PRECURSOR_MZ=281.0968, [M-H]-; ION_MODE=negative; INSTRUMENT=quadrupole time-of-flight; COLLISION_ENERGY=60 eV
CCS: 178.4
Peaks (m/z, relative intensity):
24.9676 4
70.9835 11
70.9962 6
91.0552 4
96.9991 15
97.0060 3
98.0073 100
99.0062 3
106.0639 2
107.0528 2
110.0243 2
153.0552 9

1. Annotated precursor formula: C13H17N2O3S-
2. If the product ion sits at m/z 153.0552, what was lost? C5H8N2S
3. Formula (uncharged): C13H18N2O3S
4. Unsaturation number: 6
5. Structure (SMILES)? O=C(O)C1CCC(C(=O)NCCc2nccs2)CC1
